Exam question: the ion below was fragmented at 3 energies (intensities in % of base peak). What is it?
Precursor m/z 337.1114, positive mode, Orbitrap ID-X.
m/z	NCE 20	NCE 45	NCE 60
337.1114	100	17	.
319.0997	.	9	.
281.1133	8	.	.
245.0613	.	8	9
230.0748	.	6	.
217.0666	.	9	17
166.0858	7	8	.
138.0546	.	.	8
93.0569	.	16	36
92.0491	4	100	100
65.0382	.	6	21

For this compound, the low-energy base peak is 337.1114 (C18H17N4OS+) and the high-energy base peak is 92.0491 (C6H6N+).
What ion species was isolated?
[M+H]+
Annotate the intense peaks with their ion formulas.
217.0666 C11H11N3S+, 93.0569 C6H7N+, 92.0491 C6H6N+
Which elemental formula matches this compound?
C18H16N4OS
Common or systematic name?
2,7,9-trimethyl-3-(3-pyridinylmethyl)pyrido[3',2':4,5]thieno[3,2-d]pyrimidin-4(3H)-one
Structural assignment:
C(c1cccnc1)n1c(C)nc2c(sc3nc(C)cc(C)c32)c1=O
